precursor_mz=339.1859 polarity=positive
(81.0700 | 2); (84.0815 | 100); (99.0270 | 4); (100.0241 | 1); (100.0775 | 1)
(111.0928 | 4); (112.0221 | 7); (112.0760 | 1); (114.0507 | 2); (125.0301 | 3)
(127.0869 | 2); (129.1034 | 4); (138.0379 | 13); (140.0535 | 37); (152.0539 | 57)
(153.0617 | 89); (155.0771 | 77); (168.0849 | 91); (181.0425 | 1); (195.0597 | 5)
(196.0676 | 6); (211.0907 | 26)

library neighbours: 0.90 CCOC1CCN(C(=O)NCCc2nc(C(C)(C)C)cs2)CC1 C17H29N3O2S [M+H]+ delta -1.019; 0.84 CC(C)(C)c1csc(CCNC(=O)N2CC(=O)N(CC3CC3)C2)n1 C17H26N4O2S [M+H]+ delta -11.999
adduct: [M+H]+
formula: C16H26N4O2S
fragments: 168.0849 C9H14NS+, 153.0617 C8H11NS+, 84.0815 C5H10N+
rdbe: 6
groups: lactam, urea, thiazole
smiles: CC(C)(C)c1csc(CCNC(=O)NC2CCCCNC2=O)n1
instrument: Bruker timsTOF Pro 2
collision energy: 60 eV
ccs: 181.9
